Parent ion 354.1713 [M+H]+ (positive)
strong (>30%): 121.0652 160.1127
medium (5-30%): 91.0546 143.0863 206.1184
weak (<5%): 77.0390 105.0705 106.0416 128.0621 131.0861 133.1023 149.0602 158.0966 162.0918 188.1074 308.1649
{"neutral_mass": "353.1627", "formula": "C21H23NO4", "smiles": "COc1cccc(CC(=O)N2CCC(C(=O)O)(c3ccccc3)CC2)c1", "name": "1-[2-(3-methoxyphenyl)acetyl]-4-phenylpiperidine-4-carboxylic acid", "instrument": "Bruker timsTOF Pro 2", "collision_energy": "40 eV", "ccs": "188.7"}
